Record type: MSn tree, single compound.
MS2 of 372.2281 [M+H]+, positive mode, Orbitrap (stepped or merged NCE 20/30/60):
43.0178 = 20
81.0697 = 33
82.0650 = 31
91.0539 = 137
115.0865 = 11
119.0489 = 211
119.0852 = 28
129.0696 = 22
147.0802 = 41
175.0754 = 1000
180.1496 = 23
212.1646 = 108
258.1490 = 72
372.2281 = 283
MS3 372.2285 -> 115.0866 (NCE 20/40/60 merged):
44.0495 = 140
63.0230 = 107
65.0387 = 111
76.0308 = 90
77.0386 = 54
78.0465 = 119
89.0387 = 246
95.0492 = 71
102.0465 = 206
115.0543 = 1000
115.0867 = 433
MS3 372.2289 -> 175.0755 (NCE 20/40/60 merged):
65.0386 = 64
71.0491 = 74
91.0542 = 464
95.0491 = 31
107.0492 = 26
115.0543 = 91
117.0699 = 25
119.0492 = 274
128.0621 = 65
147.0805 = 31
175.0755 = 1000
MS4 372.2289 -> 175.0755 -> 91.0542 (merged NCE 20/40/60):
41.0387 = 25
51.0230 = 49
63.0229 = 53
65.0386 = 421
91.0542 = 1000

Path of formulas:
C21H30N3O3+ -(C16H19NO2)-> C5H11N2O+
C21H30N3O3+ -(C10H19N3O)-> C11H11O2+ -(C4H4O2)-> C7H7+
{"formula": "C21H29N3O3", "smiles": "C1CN(C2CCN(C(=O)c3cccc(C4CCOC4)c3)CC2)C(=O)N1CC"}
